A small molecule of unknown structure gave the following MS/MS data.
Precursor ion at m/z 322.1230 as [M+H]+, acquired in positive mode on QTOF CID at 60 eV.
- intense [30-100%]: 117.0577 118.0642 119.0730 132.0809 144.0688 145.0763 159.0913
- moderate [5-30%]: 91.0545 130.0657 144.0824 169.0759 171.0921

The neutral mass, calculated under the [M+H]+ assumption, is 322.1230 - 1.0073 = 321.1157 Da.
Considering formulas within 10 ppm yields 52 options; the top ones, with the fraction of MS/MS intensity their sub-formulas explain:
C15H17ClFN5 +0.2 ppm, 100%
C15H19N3O3S +3.1 ppm, 100%
C16H12FN7 +5.9 ppm, 100%
Fragment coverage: C15H19N3O3S equals C16H12FN7. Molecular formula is C15H19N3O3S (+3.1 ppm, RDBE 8).
Reading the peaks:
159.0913 C10H11N2+, loss of C5H9NO3S
145.0763 C9H9N2+, loss of C6H11NO3S
144.0688 C9H8N2+, loss of C6H12NO3S
132.0809 C9H10N+, loss of C6H10N2O3S
117.0577 C8H7N+, loss of C7H13N2O3S
Confirmed: Cc1cc(CNc2cccc3c2CCN(S(C)(=O)=O)C3)no1 (C15H19N3O3S).
